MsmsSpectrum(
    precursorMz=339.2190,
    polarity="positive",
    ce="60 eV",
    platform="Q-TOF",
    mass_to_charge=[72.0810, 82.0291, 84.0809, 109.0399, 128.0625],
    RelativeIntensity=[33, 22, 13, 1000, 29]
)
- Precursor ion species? [M+H]+
- Neutral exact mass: 338.2107
- Candidate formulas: C18H31N2O2P (-1.7 ppm), C20H26N4O (+3.1 ppm), C19H30O5 (+7.1 ppm); 23 CHNOPSFCl formulas within 10 ppm
- Deduce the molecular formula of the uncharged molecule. C20H26N4O
- Peak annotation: 109.0399 C5H5N2O+; 72.0810 C4H10N+
- Connectivity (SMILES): Cc1[nH]ncc1C(=O)N1CCC(c2ccccc2)(N2CCCC2)CC1
